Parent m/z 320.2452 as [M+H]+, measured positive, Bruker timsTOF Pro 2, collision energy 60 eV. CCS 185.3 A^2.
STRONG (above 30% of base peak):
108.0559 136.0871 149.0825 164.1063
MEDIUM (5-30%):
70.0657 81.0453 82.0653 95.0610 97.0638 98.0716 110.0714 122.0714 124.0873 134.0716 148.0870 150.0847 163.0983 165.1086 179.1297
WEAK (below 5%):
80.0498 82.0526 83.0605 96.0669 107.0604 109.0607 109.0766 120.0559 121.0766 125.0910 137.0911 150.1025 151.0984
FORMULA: C17H29N5O
NAME: 1-(2-ethylpiperidin-1-yl)-2-[4-(5-methyl-1H-pyrazol-3-yl)piperazin-1-yl]ethan-1-one
SMILES: C1CN(c2cc(C)[nH]n2)CCN1CC(=O)N1CCCCC1CC
